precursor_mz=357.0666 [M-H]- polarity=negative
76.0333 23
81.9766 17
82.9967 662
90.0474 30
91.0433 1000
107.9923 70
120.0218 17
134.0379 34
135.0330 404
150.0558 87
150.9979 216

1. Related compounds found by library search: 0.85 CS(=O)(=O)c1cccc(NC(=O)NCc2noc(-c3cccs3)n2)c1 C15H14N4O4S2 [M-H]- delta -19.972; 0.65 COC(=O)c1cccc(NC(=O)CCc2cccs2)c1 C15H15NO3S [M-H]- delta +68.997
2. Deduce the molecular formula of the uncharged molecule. C16H14N4O4S
3. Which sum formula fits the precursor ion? C16H13N4O4S-
4. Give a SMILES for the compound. COC(=O)c1ccc(NC(=O)NCc2noc(-c3cccs3)n2)cc1
5. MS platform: Bruker timsTOF Pro 2
6. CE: 60 eV
7. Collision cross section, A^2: 189.1
